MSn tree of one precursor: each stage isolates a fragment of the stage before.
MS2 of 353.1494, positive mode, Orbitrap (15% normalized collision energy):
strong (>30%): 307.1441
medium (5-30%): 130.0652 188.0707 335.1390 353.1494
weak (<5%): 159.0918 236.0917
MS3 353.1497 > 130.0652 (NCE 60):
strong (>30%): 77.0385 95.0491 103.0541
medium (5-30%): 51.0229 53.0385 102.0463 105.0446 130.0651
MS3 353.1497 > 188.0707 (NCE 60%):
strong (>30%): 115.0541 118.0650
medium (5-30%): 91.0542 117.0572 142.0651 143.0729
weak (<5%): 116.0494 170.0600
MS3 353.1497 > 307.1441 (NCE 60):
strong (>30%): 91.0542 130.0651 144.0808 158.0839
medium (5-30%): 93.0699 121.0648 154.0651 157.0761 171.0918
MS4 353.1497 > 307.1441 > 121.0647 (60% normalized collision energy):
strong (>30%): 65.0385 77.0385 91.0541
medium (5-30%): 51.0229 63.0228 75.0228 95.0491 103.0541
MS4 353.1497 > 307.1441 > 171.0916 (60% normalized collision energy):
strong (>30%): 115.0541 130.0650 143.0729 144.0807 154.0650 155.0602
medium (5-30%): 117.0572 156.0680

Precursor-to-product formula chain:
C20H21N2O4+ -(C11H13NO4)-> C9H8N+
C20H21N2O4+ -(C9H11NO2)-> C11H10NO2+
C20H21N2O4+ -(CH2O2)-> C19H19N2O2+ -(C11H10N2O)-> C8H9O+
C20H21N2O4+ -(CH2O2)-> C19H19N2O2+ -(C8H8O2)-> C11H11N2+
1. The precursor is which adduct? [M+H]+
2. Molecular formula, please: C20H20N2O4
3. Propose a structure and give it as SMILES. Cc1ccccc1OCC(=O)NC(Cc1c[nH]c2ccccc12)C(=O)O
